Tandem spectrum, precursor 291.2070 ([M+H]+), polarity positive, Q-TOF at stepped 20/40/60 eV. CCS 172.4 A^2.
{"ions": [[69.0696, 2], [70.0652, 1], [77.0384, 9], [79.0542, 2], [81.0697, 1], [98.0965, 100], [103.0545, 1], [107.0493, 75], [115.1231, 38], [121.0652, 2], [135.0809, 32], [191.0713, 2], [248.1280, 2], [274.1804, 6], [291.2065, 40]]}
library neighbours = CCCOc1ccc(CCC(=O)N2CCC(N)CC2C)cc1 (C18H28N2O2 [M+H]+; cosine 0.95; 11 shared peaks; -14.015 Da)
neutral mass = 290.1994
candidate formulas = C17H26N2O2 (+1.0 ppm), C16H31ClO2 (-5.3 ppm), C10H23FN8O (+6.3 ppm); 8 CHNOPSFCl formulas within 10 ppm
formula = C17H26N2O2
fragments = 274.1804 C17H24NO2+; 135.0809 C9H11O+; 115.1231 C6H15N2+; 107.0493 C7H7O+; 98.0965 C6H12N+; 77.0384 C6H5+
diagnostic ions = 107.0493 = hydroxybenzyl, 77.0384 = phenyl
groups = amide; primary amine; benzene ring; piperidine
smiles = CCOc1ccc(CCC(=O)N2CCC(N)CC2C)cc1
name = 1-(4-amino-2-methylpiperidin-1-yl)-3-(4-ethoxyphenyl)propan-1-one
